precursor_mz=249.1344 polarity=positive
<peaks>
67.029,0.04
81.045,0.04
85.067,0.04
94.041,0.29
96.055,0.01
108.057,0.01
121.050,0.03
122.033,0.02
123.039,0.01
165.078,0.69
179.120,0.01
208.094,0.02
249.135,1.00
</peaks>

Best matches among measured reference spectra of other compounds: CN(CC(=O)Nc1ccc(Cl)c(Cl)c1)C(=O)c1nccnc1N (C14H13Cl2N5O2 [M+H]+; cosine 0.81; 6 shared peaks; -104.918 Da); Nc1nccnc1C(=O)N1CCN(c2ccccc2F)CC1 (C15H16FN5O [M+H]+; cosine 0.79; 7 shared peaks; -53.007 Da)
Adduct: [M+H-CH3OH]+
Formulas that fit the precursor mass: C13H20N4O3 (-0.7 ppm), C13H28O2S2 (+1.0 ppm), C12H25ClN2O3 (-7.3 ppm), C13H25FO3S (+8.9 ppm); 13 CHNOPSFCl formulas within 10 ppm
Determine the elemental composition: C13H20N4O3
Which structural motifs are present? amide; methoxy
Enter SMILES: COCCN(C(=O)c1nccnc1N)C1CCOC1C
Instrument: Bruker timsTOF Pro 2
CE: 20/40/60 eV combined
Collision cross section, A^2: 151.4
